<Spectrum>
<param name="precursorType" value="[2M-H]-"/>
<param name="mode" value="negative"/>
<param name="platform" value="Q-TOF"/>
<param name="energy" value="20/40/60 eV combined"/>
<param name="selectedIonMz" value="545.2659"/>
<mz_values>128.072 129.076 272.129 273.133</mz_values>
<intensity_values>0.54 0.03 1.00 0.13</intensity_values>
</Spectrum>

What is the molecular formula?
C16H19NO3
Can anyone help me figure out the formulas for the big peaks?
272.129 C16H18NO3-, 128.072 C6H10NO2-
Annotated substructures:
carboxylic acid; amide; benzene ring
Structure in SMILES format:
O=C(NC1(C(=O)O)CCCC1)C1CCc2ccccc21
